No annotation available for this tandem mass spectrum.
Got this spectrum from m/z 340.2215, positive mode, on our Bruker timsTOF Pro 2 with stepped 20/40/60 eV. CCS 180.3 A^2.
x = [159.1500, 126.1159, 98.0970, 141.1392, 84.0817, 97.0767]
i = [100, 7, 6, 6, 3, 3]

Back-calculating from [M+H]+, 340.2215 - 1.0073 yields a neutral mass of 339.2142 Da.
Mass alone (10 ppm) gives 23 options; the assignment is C15H28F3N3O2, error +2.5 ppm, RDBE 2.
Annotated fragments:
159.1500 C8H19N2O+, loss of C7H10F3NO
141.1392 C8H17N2+, loss of C7H12F3NO2
126.1159 C7H14N2+, loss of C8H15F3NO2
98.0970 C6H12N+, loss of C9H17F3N2O2
84.0817 C5H10N+, loss of C10H19F3N2O2
Here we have 4-(2-hydroxypropyl)-2-methyl-N-(1,1,1-trifluoro-3-methylpentan-2-yl)piperazine-1-carboxamide, C15H28F3N3O2, whose SMILES is CCC(C)C(NC(=O)N1CCN(CC(C)O)CC1C)C(F)(F)F.
